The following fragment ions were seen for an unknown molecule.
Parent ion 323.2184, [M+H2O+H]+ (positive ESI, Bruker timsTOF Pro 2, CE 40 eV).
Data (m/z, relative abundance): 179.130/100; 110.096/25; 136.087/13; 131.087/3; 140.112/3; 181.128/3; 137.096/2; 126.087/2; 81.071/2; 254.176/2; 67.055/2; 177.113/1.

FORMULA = C15H24N6O
NAME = 1-[(5-tert-butyl-1,3,4-oxadiazol-2-yl)methyl]-3-[(1H-1,2,4-triazol-1-yl)methyl]piperidine
SMILES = n1nc(C(C)(C)C)oc1CN1CCCC(Cn2cncn2)C1
